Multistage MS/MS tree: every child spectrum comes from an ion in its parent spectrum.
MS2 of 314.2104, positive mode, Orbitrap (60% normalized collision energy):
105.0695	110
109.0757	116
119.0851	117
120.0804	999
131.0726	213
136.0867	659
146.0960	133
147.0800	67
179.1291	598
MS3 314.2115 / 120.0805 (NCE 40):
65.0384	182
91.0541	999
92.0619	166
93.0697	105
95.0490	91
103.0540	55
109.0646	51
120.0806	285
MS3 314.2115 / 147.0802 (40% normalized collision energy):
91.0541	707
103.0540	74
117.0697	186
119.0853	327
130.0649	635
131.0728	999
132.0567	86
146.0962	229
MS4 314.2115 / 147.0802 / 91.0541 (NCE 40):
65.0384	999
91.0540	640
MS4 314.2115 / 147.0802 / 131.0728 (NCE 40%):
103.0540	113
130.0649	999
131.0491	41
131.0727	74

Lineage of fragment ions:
C20H28NO2+, minus C12H18O2 gives C8H10N+
C20H28NO2+, minus C10H17NO gives C10H11O+, minus C3H4O gives C7H7+
ADDUCT: [M+H]+
FORMULA: C20H27NO2
SMILES: Cc1ccc(NCC(O)COc2cc(C)ccc2C(C)C)cc1
